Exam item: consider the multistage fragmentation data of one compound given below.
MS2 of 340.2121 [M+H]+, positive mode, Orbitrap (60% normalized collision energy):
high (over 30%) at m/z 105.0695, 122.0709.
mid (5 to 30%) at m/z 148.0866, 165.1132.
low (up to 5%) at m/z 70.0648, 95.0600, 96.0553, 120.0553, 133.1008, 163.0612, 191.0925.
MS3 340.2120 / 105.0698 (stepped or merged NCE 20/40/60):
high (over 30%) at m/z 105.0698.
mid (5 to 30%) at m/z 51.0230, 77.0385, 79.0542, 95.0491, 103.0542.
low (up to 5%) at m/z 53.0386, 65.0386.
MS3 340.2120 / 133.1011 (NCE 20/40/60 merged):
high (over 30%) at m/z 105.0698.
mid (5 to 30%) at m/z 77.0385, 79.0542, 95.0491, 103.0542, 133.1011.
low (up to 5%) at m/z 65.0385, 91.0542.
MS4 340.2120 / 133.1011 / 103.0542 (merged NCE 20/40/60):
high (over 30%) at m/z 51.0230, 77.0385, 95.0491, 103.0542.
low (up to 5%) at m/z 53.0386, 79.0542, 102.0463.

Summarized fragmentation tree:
C19H26N5O+, minus C11H17N5O gives C8H9+
C19H26N5O+, minus C9H13N5O gives C10H13+, minus C2H6 gives C8H7+
formula	C19H25N5O
smiles	N1(c2cccnn2)CCN(C(=O)NC(CC)c2ccc(C)cc2)CC1
